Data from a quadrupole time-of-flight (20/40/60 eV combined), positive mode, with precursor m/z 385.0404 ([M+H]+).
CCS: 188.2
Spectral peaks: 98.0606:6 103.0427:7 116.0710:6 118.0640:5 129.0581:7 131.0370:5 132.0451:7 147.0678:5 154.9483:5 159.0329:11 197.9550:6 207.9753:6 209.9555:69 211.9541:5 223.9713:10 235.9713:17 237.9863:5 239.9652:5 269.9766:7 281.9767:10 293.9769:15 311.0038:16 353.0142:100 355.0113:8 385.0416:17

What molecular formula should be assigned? C15H17BrN2O5
Tentative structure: COC(=O)c1ccc(Br)cc1NC(=O)COC1CN(C(C)=O)C1
